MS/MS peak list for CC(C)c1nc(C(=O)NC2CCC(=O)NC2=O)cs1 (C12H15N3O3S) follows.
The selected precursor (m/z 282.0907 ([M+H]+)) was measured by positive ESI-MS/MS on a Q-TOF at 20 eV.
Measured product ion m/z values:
154.0325[100.0] [C7H8NOS+], 171.0591[72.6] [C7H11N2OS+], 172.0430[4.6], 237.0697[6.0] [C11H13N2O2S+], 254.0966[2.6] [C11H16N3O2S+], 264.0809[7.9] [C12H14N3O2S+], 282.0912[14.0] [C12H16N3O3S+]
Collision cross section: 167.0
